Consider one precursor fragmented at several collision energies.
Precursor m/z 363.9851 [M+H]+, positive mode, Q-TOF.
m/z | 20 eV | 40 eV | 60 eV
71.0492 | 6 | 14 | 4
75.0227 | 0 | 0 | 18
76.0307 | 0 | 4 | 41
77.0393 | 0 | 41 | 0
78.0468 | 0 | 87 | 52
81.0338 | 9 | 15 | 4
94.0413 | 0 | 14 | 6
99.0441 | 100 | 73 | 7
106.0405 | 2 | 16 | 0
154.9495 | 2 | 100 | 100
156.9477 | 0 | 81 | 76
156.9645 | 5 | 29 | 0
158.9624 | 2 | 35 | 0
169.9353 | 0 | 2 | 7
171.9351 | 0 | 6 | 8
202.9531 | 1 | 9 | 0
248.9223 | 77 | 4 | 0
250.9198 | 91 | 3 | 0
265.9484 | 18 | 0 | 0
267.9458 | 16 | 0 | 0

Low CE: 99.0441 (C5H7O2+) most intense. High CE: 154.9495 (C6H4Br+) most intense.
{"fragments": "265.9484 C7H9BrNO3S+, 248.9223 C7H6BrO3S+, 156.9645 C6H6Br+, 154.9495 C6H4Br+, 106.0405 C7H6O+, 99.0441 C5H7O2+, 81.0338 C5H5O+, 78.0468 C6H6+", "formula": "C12H14BrNO5S", "smiles": "COc1ccc(Br)cc1S(=O)(=O)NC1CC(C(=O)O)C1"}
